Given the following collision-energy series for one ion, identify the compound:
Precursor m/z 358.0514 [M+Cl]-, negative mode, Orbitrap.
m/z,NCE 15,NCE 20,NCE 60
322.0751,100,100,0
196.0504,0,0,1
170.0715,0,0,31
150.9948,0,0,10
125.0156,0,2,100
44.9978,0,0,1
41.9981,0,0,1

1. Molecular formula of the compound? C18H14ClN3O
2. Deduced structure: c1(Cl)ccc(CC(=O)Nc2cnc(-c3ccccc3)nc2)cc1
